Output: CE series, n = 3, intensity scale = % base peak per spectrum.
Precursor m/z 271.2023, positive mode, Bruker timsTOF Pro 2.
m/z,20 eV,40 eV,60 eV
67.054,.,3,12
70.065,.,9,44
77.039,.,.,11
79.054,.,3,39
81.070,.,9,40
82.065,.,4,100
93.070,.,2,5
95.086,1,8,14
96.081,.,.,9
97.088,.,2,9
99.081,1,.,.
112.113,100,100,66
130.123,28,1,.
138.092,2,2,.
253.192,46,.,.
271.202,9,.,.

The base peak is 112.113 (C7H14N+) when the collision energy is low and 82.065 (C5H8N+) when it is high.
Adduct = [M+H]+
Fragments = 253.192 C14H25N2O2+, 130.123 C7H16NO+, 112.113 C7H14N+, 95.086 C7H11+, 82.065 C5H8N+, 81.070 C6H9+, 79.054 C6H7+, 70.065 C4H8N+
Formula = C14H26N2O3
Smiles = C1(N(CC(C)(C)O)C(=O)NC2CCCOCC2)CC1
